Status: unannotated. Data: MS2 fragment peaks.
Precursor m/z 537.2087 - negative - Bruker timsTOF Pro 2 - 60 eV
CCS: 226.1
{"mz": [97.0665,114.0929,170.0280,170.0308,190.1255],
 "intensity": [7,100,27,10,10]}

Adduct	[2M-H]-
Formula	C13H19NO3S
Smiles	C(C)(C)(C)CC(=O)NC(CC(=O)O)c1cccs1
